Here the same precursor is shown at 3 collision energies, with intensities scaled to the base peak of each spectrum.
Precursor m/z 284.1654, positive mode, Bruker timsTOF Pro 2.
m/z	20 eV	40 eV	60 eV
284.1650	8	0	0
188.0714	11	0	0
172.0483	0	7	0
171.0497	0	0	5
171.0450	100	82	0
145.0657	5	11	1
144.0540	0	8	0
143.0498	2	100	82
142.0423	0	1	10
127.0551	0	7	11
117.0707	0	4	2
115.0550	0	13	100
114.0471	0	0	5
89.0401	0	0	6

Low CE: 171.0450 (C11H7O2+) most intense. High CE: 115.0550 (C9H7+) most intense.
Selected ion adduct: [M+H]+. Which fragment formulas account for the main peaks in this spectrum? 188.0714 C11H10NO2+, 171.0450 C11H7O2+, 145.0657 C10H9O+, 143.0498 C10H7O+, 142.0423 C10H6O+, 127.0551 C10H7+, 115.0550 C9H7+. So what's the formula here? C18H21NO2. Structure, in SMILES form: CC(C)(CNC(=O)c1cccc2cc(O)ccc12)C1CC1.
